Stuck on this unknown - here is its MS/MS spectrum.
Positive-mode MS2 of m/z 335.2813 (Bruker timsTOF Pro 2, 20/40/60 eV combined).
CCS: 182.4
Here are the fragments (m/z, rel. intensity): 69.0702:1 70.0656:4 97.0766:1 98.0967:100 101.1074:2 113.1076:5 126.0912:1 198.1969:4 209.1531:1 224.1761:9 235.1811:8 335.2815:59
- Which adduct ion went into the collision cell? [M+H]+
- What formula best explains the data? C19H34N4O
- What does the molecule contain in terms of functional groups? tertiary amine; urea; piperidine; piperazine
- What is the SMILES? C1CN(CC2CCN(C(=O)NCC3CC=CCC3)CC2)CCN1C
- Name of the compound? N-[(cyclohex-3-en-1-yl)methyl]-4-[(4-methylpiperazin-1-yl)methyl]piperidine-1-carboxamide
